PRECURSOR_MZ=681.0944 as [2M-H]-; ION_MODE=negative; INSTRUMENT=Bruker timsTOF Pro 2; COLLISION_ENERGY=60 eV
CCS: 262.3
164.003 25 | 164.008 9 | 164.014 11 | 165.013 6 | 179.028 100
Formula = C13H15N3O4S2
Precursor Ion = C26H29N6O8S4-
Fragments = 179.028 C8H7N2OS-, 165.013 C7H5N2OS-
Smiles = COc1ccc2nc(NC(=O)NC3CCS(=O)(=O)C3)sc2c1
